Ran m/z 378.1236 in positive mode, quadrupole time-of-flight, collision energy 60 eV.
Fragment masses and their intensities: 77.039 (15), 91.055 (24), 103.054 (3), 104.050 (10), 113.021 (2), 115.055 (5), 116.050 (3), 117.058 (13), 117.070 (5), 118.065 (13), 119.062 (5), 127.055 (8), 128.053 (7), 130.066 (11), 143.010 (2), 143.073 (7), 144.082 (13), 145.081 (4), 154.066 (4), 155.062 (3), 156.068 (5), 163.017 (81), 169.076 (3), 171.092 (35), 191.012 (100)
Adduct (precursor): [M+H]+
Composition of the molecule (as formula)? C19H15F4N3O
Identify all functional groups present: amide; benzene ring; pyrazole; trifluoromethyl; aryl fluoride
Assigned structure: O=C(NCCc1ccn(-c2ccccc2)n1)c1cccc(C(F)(F)F)c1F
Proper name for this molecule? 2-fluoro-N-[2-(1-phenyl-1H-pyrazol-3-yl)ethyl]-3-(trifluoromethyl)benzamide
